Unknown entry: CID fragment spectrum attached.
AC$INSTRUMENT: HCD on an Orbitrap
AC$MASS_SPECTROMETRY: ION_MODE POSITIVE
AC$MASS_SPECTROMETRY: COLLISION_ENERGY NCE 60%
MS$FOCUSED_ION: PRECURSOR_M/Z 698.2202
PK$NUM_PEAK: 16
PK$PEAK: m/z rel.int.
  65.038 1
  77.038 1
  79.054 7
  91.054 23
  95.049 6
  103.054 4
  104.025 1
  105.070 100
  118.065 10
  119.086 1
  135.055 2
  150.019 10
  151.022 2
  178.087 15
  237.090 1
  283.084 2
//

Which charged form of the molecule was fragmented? [M+NH4]+. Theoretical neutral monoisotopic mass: 680.1862. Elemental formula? C34H36N2O9S2. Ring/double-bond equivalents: 18. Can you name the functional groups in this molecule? ester; methoxy; aniline nitrogen; sulfonamide; benzene ring. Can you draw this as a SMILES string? O=S(C)(=O)N(CC(=O)OC)c1ccc(CN(c2ccc(OCc3ccc(C)cc3)c(C(=O)OC)c2)S(=O)(=O)Cc2ccccc2)cc1. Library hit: PTP1B-IN-2.
